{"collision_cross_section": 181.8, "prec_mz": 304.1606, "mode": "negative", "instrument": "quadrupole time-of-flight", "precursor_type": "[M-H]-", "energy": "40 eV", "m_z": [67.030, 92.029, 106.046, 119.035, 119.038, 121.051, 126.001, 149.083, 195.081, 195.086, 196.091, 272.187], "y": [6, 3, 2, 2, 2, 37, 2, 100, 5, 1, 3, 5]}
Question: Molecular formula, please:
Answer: C15H23N5S
Question: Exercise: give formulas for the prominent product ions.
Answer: 67.030 C3H3N2-
Question: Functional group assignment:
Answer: pyrazole
Question: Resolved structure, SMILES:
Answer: n1nc(NCc2ccnn2CC)sc1CC1CCCCC1
